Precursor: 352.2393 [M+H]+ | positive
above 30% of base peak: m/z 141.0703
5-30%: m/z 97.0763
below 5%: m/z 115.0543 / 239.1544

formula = C22H29N3O
precursor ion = C22H30N3O+
fragments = 141.0703 C11H9+; 97.0763 C5H9N2+
rdbe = 10
smiles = O=C(CN1CCN(Cc2cccc3ccccc23)CC1)NC1CCCC1
instrument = Bruker timsTOF Pro 2
collision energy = 40 eV
ccs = 187.3
